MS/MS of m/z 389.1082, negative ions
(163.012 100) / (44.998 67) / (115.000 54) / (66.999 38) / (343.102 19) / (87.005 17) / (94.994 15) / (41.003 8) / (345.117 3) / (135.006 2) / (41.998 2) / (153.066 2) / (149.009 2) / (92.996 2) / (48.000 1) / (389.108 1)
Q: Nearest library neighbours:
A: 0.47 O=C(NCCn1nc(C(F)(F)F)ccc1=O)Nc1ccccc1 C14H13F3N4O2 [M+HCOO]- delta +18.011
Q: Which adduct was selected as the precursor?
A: [M+HCOO]-
Q: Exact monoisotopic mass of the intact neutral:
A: 344.1096
Q: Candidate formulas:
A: C14H15F3N4O3 (+1.1 ppm), C15H20O9 (-2.1 ppm), C17H23ClFO2P (-2.4 ppm), C9H16ClF3N8O (+3.6 ppm), C12H20F3N2O4P (-3.7 ppm); 42 CHNOPSFCl formulas within 5 ppm
Q: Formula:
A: C14H15F3N4O3
Q: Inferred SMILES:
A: Cc1noc(C)c1CC(=O)NCCn1nc(C(F)(F)F)ccc1=O
Q: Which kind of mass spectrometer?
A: Orbitrap ID-X, MSn scans merged into one pseudo-MS2
Q: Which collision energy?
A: NCE 15/20/40/60 merged
